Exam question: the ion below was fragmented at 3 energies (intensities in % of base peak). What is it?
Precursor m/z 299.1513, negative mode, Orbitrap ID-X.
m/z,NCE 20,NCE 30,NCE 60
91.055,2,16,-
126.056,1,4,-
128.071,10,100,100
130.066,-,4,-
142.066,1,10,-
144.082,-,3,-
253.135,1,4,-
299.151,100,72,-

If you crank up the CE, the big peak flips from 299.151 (C16H19N4O2-) to 128.071 (C6H10NO2-).
Q: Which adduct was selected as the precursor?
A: [M-H]-
Q: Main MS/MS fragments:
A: 128.071 C6H10NO2-; 91.055 C7H7-
Q: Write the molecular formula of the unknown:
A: C16H20N4O2
Q: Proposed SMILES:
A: c1(Cn2cc(CN3CCCCC3C(=O)O)nn2)ccccc1
